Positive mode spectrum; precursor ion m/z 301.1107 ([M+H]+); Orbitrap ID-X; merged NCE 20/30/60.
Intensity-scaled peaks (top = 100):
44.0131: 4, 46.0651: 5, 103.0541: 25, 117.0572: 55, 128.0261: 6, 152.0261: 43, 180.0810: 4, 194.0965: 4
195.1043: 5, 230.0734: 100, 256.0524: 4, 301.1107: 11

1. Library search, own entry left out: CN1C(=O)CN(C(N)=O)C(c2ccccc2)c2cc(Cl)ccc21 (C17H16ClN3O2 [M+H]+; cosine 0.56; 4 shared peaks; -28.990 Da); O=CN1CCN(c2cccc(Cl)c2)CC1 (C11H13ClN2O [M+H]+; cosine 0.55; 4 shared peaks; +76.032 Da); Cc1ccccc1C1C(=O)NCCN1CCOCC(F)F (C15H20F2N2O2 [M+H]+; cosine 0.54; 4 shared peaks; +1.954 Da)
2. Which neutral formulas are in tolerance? C9H19Cl2FN6 (+0.7 ppm), C17H17ClN2O (+1.6 ppm), C15H16N4OS (-3.5 ppm); 21 CHNOPSFCl formulas within 5 ppm
3. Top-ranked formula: C17H17ClN2O
4. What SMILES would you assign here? CCN=C1Nc2ccc(Cl)cc2C(C)(c2ccccc2)O1
5. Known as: 6-chloro-N-ethyl-4-methyl-4-phenyl-3,1-benzoxazin-2-amine
